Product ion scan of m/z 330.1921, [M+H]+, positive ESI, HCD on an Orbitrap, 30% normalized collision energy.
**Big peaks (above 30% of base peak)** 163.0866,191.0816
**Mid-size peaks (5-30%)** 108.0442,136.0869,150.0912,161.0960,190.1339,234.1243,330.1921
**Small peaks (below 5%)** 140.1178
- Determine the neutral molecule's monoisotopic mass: 329.1852
- Looking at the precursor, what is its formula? C17H24N5O2+
- Assign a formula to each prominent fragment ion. 234.1243 C12H16N3O2+, 191.0816 C10H11N2O2+, 190.1339 C11H16N3+, 163.0866 C9H11N2O+, 136.0869 C7H10N3+
- m/z 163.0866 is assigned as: C9H11N2O+
- Neutral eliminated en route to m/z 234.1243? C5H8N2
- Based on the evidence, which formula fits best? C17H23N5O2
- Total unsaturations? 9
- Substructure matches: amide, pyrazole
- Give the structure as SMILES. C(=O)(NCCn1nc(C)cc1C)C(C)n1nc2c(cc1=O)CCC2
